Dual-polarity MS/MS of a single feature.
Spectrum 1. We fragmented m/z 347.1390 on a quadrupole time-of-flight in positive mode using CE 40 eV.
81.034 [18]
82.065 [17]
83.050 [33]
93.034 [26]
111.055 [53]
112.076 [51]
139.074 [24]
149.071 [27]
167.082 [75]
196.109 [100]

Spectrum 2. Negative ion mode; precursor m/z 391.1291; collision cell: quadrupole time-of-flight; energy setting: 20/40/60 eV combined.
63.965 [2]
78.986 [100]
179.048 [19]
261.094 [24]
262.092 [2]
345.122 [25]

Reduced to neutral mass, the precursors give 346.1317 from 347.1390 as [M+H]+; 346.1309 from 391.1291 as [M+HCOO]-.
Question: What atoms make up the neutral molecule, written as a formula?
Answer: C13H22N4O5S
Question: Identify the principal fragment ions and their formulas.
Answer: from the [M+H]+ precursor, 196.109 C9H14N3O2+; 167.082 C8H11N2O2+; 112.076 C6H10NO+; 111.055 C5H7N2O+; 83.050 C5H7O+
Question: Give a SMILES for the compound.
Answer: C1(c2nc(C)no2)CCC(CN(CC(=O)NCC)S(C)(=O)=O)O1
Question: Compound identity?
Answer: N-ethyl-2-(N-{[(2R,5S)-5-(3-methyl-1,2,4-oxadiazol-5-yl)oxolan-2-yl]methyl}methanesulfonamido)acetamide
